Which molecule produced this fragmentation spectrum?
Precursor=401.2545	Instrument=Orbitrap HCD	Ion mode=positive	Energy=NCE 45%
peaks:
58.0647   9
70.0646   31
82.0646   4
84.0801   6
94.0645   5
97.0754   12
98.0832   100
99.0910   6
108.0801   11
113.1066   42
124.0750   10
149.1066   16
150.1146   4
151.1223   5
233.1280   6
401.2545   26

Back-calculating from [M+H]+, 401.2545 - 1.0073 yields a neutral mass of 400.2472 Da.
Exam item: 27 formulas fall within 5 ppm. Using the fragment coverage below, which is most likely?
C22H32N4O3 -0.5 ppm, 100%
C17H33ClN8O +1.6 ppm, 100%
C16H33N8O2P +2.0 ppm, 100%
C15H32N10OS -2.3 ppm, 100%
C15H29FN10O2 +3.3 ppm, 100%
Tie-break: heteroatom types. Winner C22H32N4O3 (-0.5 ppm, RDBE 9); runner-up C17H33ClN8O needs more element kinds.
Consistent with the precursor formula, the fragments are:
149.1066 C9H13N2+, loss of C13H20N2O3
113.1066 C6H13N2+, loss of C16H20N2O3
98.0832 C5H10N2+, loss of C17H23N2O3
97.0754 C5H9N2+, loss of C17H24N2O3
70.0646 C4H8N+, loss of C18H25N3O3
Substructures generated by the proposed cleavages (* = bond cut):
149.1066 *CC#CCN1CCN(C)CC1
113.1066 *CN1CCN(C)CC1
98.0832 *N1CCN(C)CC1
97.0754 *N1CCN(C)CC1
With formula C22H32N4O3, the structure that explains the spectrum is C1CC(OCC#CCN2CCN(C)CC2)CCN1C(=O)c1noc2c1CCCC2.
